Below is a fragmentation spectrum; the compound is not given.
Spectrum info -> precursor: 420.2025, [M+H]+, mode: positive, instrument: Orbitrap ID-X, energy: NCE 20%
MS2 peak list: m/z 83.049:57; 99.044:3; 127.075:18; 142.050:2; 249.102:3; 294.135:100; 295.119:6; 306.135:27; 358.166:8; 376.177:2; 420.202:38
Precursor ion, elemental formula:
C23H26N5O3+
Assigned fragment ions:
358.166 C21H20N5O+; 306.135 C17H16N5O+; 295.119 C16H15N4O2+; 294.135 C16H16N5O+; 127.075 C7H11O2+; 83.049 C5H7O+
Proposed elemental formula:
C23H25N5O3
Which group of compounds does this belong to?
Organoheterocyclic compounds > Azoles
Can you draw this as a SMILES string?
c1ccncc1-c1c(C(=O)N2CCC3(CC2)OCCO3)nnn1-c1ccc(CC)cc1
